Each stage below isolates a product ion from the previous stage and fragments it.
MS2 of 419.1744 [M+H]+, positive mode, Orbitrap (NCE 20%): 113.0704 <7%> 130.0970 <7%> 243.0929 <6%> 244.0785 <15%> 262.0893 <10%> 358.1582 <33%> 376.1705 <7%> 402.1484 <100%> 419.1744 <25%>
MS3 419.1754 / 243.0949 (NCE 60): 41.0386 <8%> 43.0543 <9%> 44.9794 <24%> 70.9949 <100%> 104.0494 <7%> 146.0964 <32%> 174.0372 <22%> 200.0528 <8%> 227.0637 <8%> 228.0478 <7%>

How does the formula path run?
C20H27N4O4S+, minus C6H12N2O4 gives C14H15N2S+
Formula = C20H26N4O4S
Smiles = CC(C)c1ccc(-c2nc(CC(=O)NC(CCCNC(N)=O)C(=O)O)cs2)cc1
